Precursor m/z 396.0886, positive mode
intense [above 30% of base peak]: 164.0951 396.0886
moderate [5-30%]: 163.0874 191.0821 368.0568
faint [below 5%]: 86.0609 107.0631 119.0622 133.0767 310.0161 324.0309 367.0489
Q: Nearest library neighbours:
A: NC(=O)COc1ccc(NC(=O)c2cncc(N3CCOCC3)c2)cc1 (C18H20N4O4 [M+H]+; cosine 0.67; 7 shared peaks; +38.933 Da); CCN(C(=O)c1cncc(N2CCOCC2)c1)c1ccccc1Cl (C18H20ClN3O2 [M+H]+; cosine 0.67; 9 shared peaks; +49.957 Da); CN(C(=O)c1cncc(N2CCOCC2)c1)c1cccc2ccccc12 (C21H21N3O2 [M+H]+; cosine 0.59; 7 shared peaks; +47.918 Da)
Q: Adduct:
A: [M+H]+
Q: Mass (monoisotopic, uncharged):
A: 395.0803
Q: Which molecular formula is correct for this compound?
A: C18H19Cl2N3O3
Q: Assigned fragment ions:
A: 368.0568 C16H16Cl2N3O3+, 367.0489 C16H15Cl2N3O3+, 310.0161 C13H10Cl2N3O2+, 191.0821 C10H11N2O2+, 163.0874 C9H11N2O+
Q: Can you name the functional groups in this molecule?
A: amide; benzene ring; pyridine; morpholine; aryl chloride
Q: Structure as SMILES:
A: c1(OCC)c(Cl)cc(NC(=O)c2cncc(N3CCOCC3)c2)cc1Cl
Q: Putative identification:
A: N-(3,5-dichloro-4-ethoxyphenyl)-5-(morpholin-4-yl)pyridine-3-carboxamide
Q: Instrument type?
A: Bruker timsTOF Pro 2
Q: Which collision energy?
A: stepped 20/40/60 eV
Q: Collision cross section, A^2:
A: 191.7
